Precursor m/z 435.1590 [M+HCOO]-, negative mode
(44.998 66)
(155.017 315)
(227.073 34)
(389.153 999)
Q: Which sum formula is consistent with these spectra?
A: C21H19FN6O
Q: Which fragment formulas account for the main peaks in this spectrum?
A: 389.153 C21H18FN6O-; 227.073 C12H8FN4-
Q: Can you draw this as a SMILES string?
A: c1(-c2nc3cnccn3c2NCCC(=O)NCc2ccccn2)ccc(F)cc1
Q: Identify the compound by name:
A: 3-{[2-(4-FLUOROPHENYL)IMIDAZO[1,2-A]PYRAZIN-3-YL]AMINO}-N-[(PYRIDIN-2-YL)METHYL]PROPANAMIDE
Q: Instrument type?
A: Orbitrap ID-X
Q: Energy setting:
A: NCE 15
